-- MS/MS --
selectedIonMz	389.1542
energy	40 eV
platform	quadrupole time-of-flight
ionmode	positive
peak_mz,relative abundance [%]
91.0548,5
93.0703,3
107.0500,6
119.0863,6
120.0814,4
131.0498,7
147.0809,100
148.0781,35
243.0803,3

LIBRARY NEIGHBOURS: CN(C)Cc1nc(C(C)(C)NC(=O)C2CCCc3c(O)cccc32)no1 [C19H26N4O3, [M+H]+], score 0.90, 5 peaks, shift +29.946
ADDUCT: [M+H]+
CANDIDATE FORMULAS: C20H24N2O4S (+3.2 ppm), C13H27ClFN4O4P (+6.9 ppm), C19H27F2O2PS (+8.2 ppm); 125 CHNOPSFCl formulas within 10 ppm
FORMULA: C20H24N2O4S
FRAGMENTS: 147.0809 C10H11O+, 131.0498 C9H7O+, 120.0814 C8H10N+, 119.0863 C9H11+, 107.0500 C7H7O+, 91.0548 C7H7+
DIAGNOSTIC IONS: 91.0548 = benzyl/tropylium
SMILES: CNS(=O)(=O)c1cc(C(=O)NC2CCCc3c(O)cccc32)cc(C)c1C
